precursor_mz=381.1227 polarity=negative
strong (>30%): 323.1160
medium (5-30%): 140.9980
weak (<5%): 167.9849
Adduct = [M-H]-
Formula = C18H23ClN2O5
Fragments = 323.1160 C16H20ClN2O3-
Smiles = O=C(O)COc1ccc(NC(=O)C2COCCN2C2CCCC2)cc1Cl
Name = 2-[2-chloro-4-(4-cyclopentylmorpholine-3-amido)phenoxy]acetic acid
Instrument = Bruker timsTOF Pro 2
Collision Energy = stepped 20/40/60 eV
Ccs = 220.6
